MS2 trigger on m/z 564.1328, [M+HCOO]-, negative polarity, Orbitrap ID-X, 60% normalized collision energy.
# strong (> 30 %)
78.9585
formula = C23H32Cl2NO6P
smiles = CC12CCC3c4ccc(OC(=O)N(CCCl)CCCl)cc4CCC3C1CCC2OP(=O)(O)O
name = Estramustine phosphate
